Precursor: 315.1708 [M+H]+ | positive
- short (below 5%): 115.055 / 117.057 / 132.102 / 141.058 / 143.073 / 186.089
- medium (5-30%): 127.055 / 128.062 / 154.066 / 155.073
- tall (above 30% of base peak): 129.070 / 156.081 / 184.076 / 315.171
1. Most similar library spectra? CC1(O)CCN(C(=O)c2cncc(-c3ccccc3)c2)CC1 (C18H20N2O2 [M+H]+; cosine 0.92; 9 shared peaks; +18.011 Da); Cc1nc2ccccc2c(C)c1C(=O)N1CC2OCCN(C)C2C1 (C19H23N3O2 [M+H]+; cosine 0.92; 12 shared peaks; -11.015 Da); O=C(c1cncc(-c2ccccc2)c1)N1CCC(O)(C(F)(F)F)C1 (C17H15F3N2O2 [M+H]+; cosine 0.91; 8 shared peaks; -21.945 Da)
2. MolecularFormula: C18H22N2O3
3. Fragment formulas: 184.076 C12H10NO+, 156.081 C11H10N+, 127.055 C10H7+
4. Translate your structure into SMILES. COCC1CN(C(=O)c2c(C)nc3ccccc3c2C)CCO1
5. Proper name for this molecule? 3-[2-(methoxymethyl)morpholine-4-carbonyl]-2,4-dimethylquinoline
6. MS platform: Bruker timsTOF Pro 2
7. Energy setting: 20/40/60 eV combined
8. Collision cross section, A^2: 171.8
